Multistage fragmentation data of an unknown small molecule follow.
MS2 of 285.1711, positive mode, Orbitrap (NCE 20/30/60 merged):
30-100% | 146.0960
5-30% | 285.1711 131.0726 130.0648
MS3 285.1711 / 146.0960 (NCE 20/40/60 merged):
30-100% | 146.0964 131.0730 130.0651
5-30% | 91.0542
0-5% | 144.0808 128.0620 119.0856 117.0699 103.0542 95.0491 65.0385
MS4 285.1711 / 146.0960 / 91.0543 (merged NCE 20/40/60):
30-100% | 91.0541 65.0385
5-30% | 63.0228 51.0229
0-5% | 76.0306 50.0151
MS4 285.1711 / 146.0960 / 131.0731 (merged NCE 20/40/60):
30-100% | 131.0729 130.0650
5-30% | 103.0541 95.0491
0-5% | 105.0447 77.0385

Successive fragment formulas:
C16H21N4O+, minus C6H9N3O gives C10H12N+, minus C3H5N gives C7H7+
C16H21N4O+, minus C6H9N3O gives C10H12N+, minus CH3 gives C9H9N+
- Adduct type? [M+H]+
- Which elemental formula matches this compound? C16H20N4O
- Proposed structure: Cc1ccc2c(c1)N(Cc1nnc3n1CCOCC3)CC2
